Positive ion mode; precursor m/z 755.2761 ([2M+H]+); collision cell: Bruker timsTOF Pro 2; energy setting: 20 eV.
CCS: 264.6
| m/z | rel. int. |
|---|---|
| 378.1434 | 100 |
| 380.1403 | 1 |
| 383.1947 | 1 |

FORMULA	C19H18F3N3O2
PRECURSOR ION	C38H37F6N6O4+
